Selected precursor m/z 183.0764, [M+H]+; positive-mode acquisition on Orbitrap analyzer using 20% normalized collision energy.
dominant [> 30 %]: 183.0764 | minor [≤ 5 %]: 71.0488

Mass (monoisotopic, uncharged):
182.0691
Formulas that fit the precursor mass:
C8H10N2O3 (-0.1 ppm), C6H12F2N2S (+1.1 ppm)
What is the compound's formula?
C8H10N2O3
Translate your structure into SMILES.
O=C(O)c1cn(C2CCOC2)cn1
